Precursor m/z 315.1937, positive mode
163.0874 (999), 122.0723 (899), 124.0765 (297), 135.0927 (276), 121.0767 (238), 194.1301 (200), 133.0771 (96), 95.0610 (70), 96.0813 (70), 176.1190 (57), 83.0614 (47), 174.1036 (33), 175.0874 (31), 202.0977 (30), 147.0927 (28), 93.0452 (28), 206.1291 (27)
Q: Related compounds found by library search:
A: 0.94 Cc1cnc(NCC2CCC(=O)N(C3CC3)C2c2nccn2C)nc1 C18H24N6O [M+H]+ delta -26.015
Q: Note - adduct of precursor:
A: [M+H]+
Q: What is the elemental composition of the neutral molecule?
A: C16H22N6O
Q: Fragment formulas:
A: 163.0874 C9H11N2O+; 124.0765 C7H10NO+; 122.0723 C6H8N3+
Q: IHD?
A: 9
Q: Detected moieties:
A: lactam; imidazole; pyrimidine
Q: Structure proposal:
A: Cc1cnc(NCC2CCC(=O)N(C)C2c2nccn2C)nc1
Q: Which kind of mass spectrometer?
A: Bruker timsTOF Pro 2
Q: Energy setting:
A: 40 eV
Q: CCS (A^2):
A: 173.4
